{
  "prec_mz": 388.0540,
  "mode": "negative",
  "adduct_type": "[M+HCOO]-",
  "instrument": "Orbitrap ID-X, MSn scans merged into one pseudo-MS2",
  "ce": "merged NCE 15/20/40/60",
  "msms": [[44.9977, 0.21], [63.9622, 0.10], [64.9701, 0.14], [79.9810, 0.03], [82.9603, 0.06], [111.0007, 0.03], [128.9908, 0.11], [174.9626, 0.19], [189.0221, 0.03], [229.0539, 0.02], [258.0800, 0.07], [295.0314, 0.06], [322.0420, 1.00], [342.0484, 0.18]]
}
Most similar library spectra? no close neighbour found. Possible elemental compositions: C14H15ClFN3O2S (+0.1 ppm), C15H5N9O2 (-2.4 ppm), C10H13F4N5S2 (+2.8 ppm); 54 CHNOPSFCl formulas within 5 ppm. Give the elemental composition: C14H15ClFN3O2S. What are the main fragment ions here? 342.0484 C14H14ClFN3O2S-, 322.0420 C14H13ClN3O2S-, 174.9626 C6H4ClO2S-. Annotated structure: O=S(=O)(c1cc(Cl)ccc1F)N1CCCC(c2ncc[nH]2)C1.
